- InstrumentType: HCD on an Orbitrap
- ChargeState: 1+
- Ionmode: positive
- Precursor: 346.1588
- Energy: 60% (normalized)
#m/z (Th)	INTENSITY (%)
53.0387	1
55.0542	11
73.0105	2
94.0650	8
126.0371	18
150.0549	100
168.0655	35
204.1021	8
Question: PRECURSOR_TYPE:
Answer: [M+H]+
Question: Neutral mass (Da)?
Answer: 345.1511
Question: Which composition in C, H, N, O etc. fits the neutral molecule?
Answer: C18H23N3O2S
Question: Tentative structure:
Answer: Cc1nc(CCNC(=O)c2c(C)cc(C)n(CC3CC3)c2=O)cs1
